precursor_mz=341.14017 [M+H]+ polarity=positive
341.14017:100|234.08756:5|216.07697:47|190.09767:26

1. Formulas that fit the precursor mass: C18H17FN4O2 (-1.9 ppm), C17H21FO6 (+2.0 ppm), C13H26ClN2O4P (+3.0 ppm); 31 CHNOPSFCl formulas within 5 ppm
2. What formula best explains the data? C18H17FN4O2
3. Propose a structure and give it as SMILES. Cc1ccn2c(=O)c(NC(=O)Nc3ccc(C)c(F)c3)c(C)nc2c1
4. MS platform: Orbitrap ID-X
5. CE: 20% (normalized)
